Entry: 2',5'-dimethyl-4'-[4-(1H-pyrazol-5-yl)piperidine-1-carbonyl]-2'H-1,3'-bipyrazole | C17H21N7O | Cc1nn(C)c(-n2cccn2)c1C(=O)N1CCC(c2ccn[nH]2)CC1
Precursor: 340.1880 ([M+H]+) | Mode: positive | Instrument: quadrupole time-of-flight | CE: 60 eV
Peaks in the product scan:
81.021 = 39
81.045 = 40 <C4H5N2+>
93.045 = 113 <C5H5N2+>
105.045 = 57 <C6H5N2+>
108.056 = 68 <C5H6N3+>
117.045 = 66 <C7H5N2+>
118.053 = 83 <C7H6N2+>
119.052 = 76
120.056 = 46 <C6H6N3+>
132.056 = 71 <C7H6N3+>
134.072 = 162 <C7H8N3+>
148.051 = 76 <C7H6N3O+>
161.083 = 63 <C8H9N4+>
162.067 = 336 <C8H8N3O+>
173.047 = 47 <C8H5N4O+>
174.054 = 66
189.078 = 1000 <C9H9N4O+>
Collision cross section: 179.7
